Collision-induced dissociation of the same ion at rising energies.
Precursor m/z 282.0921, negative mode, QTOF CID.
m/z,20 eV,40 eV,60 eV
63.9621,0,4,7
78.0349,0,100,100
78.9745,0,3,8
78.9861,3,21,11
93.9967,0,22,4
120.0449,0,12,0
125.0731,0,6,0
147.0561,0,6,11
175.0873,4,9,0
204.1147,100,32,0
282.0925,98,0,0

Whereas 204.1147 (C11H14N3O-) is the most intense fragment under gentle conditions, 78.0349 (C5H4N-) prevails under harsh ones.
What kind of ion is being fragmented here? [M-H]-. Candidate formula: C12H17N3O3S. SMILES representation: CS(=O)(=O)N1CCC(NC(=O)c2ccncc2)CC1.
